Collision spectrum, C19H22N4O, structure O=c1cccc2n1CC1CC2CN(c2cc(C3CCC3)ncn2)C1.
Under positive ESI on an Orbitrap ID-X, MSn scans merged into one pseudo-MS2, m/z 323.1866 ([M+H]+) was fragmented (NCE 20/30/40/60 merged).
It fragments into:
strong (>30%): 323.1863 295.1553 187.1229 160.0756 148.0867 117.0572 78.0337
medium (5-30%): 204.1494 176.1182 142.0650 136.0868 132.0807 132.0680 131.0602 115.0541 90.0463 89.0385 68.0493 51.0229 44.0495
